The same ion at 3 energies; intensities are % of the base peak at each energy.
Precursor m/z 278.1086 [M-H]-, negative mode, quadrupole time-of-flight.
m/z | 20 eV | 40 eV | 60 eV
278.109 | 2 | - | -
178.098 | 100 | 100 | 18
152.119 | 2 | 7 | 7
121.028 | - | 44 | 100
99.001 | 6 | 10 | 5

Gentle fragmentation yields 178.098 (C9H12N3O-) as the main ion, while stronger fragmentation makes 121.028 (C5H3N3O-) the main ion.
FRAGMENTS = 178.098 C9H12N3O-; 121.028 C5H3N3O-; 99.001 C3H3N2S-
FORMULA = C12H17N5OS
SMILES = n1[nH]c(CC(C)(C)C)cc1NC(=O)Nc1nccs1
